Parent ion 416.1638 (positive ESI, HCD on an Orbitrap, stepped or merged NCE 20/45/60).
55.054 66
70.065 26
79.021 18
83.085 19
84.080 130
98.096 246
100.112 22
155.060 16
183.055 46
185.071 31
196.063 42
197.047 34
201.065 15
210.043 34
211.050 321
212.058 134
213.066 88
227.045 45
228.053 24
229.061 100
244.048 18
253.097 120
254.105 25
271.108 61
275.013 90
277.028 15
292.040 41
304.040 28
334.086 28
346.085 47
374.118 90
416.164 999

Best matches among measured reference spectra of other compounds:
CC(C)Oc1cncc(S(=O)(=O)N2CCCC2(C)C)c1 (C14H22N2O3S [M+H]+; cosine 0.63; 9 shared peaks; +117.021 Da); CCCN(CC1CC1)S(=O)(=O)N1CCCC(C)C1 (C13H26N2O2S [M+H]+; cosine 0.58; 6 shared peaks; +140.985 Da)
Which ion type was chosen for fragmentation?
[M+H]+
Formula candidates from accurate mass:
C21H25N3O4S (-0.1 ppm), C26H22FNO3 (-4.5 ppm), C17H24F2N5O3P (-4.7 ppm); 74 CHNOPSFCl formulas within 5 ppm
Neutral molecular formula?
C21H25N3O4S
PRECURSOR_FORMULA:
C21H26N3O4S+
Interpreted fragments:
253.097 C15H13N2O2+; 212.058 C12H8N2O2+; 211.050 C12H7N2O2+; 98.096 C6H12N+; 84.080 C5H10N+
Compound:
8-[(2-METHYLPIPERIDINO)SULFONYL]-11-PROPYLPYRIDO[3,2-B][1,4]BENZOXAZEPIN-10(11H)-ONE
Structure, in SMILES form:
c1cc(S(=O)(=O)N2CCCCC2C)cc2c1Oc1cccnc1N(CCC)C2=O
